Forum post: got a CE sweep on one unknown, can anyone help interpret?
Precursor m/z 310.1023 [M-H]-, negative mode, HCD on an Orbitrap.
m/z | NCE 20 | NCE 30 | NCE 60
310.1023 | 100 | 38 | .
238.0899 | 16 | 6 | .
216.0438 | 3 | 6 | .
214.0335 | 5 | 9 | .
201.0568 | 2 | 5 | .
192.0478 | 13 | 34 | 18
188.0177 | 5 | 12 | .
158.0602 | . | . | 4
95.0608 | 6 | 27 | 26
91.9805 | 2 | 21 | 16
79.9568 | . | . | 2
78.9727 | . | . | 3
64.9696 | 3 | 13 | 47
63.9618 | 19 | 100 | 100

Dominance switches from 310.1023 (C14H17FN3O2S-) to 63.9618 (O2S-) across the collision energy range.
Question: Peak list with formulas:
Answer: 95.0608 C5H7N2-, 91.9805 CH2NO2S-, 64.9696 HO2S-, 63.9618 O2S-
Question: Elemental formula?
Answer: C14H18FN3O2S
Question: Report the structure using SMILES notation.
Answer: C(Cn1nc(C)cc1C)NS(=O)(=O)Cc1cccc(F)c1
